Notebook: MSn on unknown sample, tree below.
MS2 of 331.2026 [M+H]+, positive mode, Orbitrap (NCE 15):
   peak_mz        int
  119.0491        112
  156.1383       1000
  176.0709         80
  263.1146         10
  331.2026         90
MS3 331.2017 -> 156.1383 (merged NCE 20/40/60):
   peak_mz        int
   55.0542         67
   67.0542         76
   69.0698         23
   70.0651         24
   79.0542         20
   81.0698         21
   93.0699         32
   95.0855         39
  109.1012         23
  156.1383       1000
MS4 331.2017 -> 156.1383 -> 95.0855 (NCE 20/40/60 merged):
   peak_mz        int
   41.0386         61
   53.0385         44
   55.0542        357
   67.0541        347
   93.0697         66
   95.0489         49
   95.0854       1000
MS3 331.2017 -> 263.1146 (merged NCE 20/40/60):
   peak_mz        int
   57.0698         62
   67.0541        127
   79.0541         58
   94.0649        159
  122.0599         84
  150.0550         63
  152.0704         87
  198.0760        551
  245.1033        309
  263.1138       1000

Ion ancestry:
C19H27N2O3+ -(C10H9NO2)-> C9H18NO+ -(C2H7NO)-> C7H11+
Best-fit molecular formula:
C19H26N2O3
Output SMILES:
c1ccc(C)c(C(=O)NCC(=O)N2CCC(C3CCOCC3)C2)c1
